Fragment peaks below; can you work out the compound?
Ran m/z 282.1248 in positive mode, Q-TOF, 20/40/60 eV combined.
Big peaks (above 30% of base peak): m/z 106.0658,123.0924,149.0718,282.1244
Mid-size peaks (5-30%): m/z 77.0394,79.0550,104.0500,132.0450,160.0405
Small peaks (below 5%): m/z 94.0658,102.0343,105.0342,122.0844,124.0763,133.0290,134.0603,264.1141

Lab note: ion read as [M+H]+, so M = 282.1248 - 1.0073 = 281.1175 Da.
10 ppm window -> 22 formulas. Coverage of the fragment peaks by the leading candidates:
C13H16FN3O3 -0.2 ppm, 98%
C7H17FN7O2P +3.5 ppm, 97%
C16H15N3O2 +3.9 ppm, 100%
C13H19N3O2S -8.1 ppm, 98%
C9H12FN9O +9.4 ppm, 97%
Fragment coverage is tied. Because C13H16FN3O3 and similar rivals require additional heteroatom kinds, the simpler C16H15N3O2 is chosen (+3.9 ppm; RDBE 11).
Assigned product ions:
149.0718 C8H9N2O+, loss of C8H7NO
132.0450 C8H6NO+, loss of C8H10N2O
123.0924 C7H11N2+, loss of C9H5NO2
106.0658 C7H8N+, loss of C9H8N2O2
77.0394 C6H5+, loss of C10H11N3O2; phenyl
Matched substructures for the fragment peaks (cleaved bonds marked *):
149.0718 *C(=O)Nc1cc(C)cc(C)n1
132.0450 *Cc1noc2ccccc12
123.0924 *Nc1cc(C)cc(C)n1
106.0658 *c1cc(C)cc(C)n1
Answer: 2-(1,2-benzoxazol-3-yl)-N-(4,6-dimethylpyridin-2-yl)acetamide; C16H15N3O2; Cc1cc(C)nc(NC(=O)Cc2noc3ccccc23)c1
